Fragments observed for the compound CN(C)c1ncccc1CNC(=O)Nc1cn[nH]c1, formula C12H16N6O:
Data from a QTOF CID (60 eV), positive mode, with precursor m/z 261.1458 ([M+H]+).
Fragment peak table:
**Tall** 92.050 [C6H6N+]
**Medium** 135.092 [C8H11N2+] 123.092 [C7H11N2+] 108.069 [C6H8N2+] 119.061 [C7H7N2+] 80.050 [C5H6N+] 110.035 [C4H4N3O+] 79.042 [C5H5N+]
